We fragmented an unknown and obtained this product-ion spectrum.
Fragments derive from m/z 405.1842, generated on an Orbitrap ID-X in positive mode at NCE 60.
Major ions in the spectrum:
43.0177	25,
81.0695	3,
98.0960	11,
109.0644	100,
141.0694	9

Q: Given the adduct [M+H]+, what is the neutral mass? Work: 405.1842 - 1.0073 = 404.1769 Da.
68 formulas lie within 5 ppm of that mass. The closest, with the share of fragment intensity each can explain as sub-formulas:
C21H28N2O4S -0.1 ppm, 100%
C19H22F2N6O2 -0.8 ppm, 100%
C14H28N8O2S2 -1.8 ppm, 100%
C22H21FN6O +2.1 ppm, 100%
While C21H28N2O4S and C19H22F2N6O2 explain an equal share of the peaks, the assignment goes to C21H28N2O4S (-0.1 ppm, RDBE 9).
Peak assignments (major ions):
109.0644 C7H9O+, loss of C14H20N2O3S
98.0960 C6H12N+, loss of C15H17NO4S
43.0177 C2H3O+, loss of C19H26N2O3S
Matched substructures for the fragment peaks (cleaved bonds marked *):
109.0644 *Cc1cc(C)oc1C
This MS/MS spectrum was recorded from CC(=O)c1cccc(S(=O)(=O)NCC2CCN(Cc3cc(C)oc3C)CC2)c1, which has the formula C21H28N2O4S.
